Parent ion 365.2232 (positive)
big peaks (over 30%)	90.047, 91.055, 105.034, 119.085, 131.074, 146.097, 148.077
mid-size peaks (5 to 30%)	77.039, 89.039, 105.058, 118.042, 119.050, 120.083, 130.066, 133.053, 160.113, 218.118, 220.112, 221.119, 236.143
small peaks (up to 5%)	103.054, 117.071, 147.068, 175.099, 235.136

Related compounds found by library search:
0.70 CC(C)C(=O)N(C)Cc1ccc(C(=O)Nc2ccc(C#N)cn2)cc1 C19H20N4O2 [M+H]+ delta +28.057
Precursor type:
[M+H]+
Assigned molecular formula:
C23H28N2O2
What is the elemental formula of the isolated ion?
C23H29N2O2+
Marker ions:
105.034 = benzoyl, 91.055 = benzyl/tropylium
Give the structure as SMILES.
Cc1cc2c(cc1C)N(C(=O)c1ccc(CN(C)C(=O)C(C)C)cc1)CC2
Which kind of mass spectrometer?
Bruker timsTOF Pro 2
Which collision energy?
60 eV
CCS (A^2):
193.2
